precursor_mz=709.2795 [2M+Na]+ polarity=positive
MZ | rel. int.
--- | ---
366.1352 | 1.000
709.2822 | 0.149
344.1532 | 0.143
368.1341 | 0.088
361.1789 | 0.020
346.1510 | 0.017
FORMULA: C16H25NO5S
FRAGMENTS: 366.1352 C16H25NNaO5S+
RDBE: 5
INSTRUMENT: Bruker timsTOF Pro 2
COLLISION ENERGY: 20 eV
CCS: 251.6
